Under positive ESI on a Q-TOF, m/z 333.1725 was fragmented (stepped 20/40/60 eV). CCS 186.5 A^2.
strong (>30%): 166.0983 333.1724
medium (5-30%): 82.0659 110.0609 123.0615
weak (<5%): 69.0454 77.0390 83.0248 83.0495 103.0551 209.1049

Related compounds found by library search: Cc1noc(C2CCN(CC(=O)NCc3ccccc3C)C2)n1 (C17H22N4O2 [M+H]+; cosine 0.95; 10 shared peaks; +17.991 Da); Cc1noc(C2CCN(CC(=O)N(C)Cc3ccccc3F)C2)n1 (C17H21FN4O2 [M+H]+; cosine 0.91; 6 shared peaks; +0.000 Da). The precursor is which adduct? [M+H]+. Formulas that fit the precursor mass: C17H21FN4O2 (+1.1 ppm), C17H29FOS2 (+2.5 ppm), C12H22ClFN8 (+3.7 ppm), C10H18F2N10O (+5.8 ppm); 41 CHNOPSFCl formulas within 10 ppm. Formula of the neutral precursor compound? C17H21FN4O2. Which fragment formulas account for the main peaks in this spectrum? 123.0615 C8H8F+; 82.0659 C5H8N+. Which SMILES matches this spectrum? Cc1noc(C2CCN(CC(=O)NCc3ccc(C)c(F)c3)C2)n1. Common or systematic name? N-[(3-fluoro-4-methylphenyl)methyl]-2-[3-(3-methyl-1,2,4-oxadiazol-5-yl)pyrrolidin-1-yl]acetamide.
